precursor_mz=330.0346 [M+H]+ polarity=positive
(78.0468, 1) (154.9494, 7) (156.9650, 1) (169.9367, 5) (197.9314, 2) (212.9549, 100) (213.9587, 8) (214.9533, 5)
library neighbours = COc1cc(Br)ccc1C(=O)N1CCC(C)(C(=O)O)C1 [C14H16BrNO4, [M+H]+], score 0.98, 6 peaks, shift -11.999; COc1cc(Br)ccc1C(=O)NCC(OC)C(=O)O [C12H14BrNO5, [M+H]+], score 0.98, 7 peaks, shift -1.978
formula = C13H16BrNO4
fragments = 212.9549 C8H6BrO2+; 169.9367 C6H3BrO+; 154.9494 C6H4Br+
smiles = O=C(O)C(C)(C)CNC(=O)c1ccc(Br)cc1OC
name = 3-[(4-bromo-2-methoxyphenyl)formamido]-2,2-dimethylpropanoic acid
instrument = Bruker timsTOF Pro 2
collision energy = 40 eV
